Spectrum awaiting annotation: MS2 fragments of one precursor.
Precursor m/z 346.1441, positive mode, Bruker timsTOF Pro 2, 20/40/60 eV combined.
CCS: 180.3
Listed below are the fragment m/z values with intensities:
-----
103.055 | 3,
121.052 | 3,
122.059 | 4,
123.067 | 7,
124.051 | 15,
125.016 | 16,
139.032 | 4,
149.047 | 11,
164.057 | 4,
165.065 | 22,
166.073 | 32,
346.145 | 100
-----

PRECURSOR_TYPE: [M+H]+
Identify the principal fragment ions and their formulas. 166.073 C6H8N5O+; 165.065 C6H7N5O+; 125.016 C7H6Cl+
If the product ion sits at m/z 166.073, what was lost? C11H13Cl
Formula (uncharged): C17H20ClN5O
From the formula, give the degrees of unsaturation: 10
Identify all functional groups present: aniline nitrogen; benzene ring; pyrazole; pyrimidine; aryl chloride
Output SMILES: Cn1ncc2c(=O)[nH]c(NCC(C)(C)Cc3cccc(Cl)c3)nc21
